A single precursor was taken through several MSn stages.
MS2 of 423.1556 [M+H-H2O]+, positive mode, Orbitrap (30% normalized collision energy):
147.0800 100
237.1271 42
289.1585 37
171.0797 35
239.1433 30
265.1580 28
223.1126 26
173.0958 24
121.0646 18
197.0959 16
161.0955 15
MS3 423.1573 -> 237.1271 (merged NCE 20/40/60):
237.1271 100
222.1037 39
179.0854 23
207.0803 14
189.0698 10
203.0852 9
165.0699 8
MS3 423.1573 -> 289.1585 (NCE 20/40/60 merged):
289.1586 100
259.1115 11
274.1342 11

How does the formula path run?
C21H28O7P+ -(C4H11O6P)-> C17H17O+
C21H28O7P+ -(H7O6P)-> C21H21O+
Q: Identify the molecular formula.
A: C21H29O8P
Q: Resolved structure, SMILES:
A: CC12C=CC(=O)C=C1CCC1C2C(O)CC2(C)C1CCC2(O)C(=O)COP(=O)(O)O
Q: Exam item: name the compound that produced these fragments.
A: Prednisolone phosphate
